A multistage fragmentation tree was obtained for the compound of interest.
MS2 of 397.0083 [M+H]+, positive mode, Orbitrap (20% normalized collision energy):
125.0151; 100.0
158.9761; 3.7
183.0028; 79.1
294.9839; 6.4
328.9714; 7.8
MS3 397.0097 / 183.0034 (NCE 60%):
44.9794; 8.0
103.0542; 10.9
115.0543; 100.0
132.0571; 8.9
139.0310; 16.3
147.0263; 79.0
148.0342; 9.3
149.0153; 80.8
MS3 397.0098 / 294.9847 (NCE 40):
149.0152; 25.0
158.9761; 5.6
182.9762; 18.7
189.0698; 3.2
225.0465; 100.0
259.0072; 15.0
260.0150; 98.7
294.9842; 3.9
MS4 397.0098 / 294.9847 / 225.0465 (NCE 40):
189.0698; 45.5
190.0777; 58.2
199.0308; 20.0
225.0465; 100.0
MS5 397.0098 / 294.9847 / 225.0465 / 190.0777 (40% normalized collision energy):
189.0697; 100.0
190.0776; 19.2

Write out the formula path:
C18H16Cl3N2S+, minus C9H8Cl2N2 gives C9H8ClS+
Formula: C18H15Cl3N2S
Smiles: Clc1ccc(CSC(Cn2ccnc2)c2ccc(Cl)cc2Cl)cc1
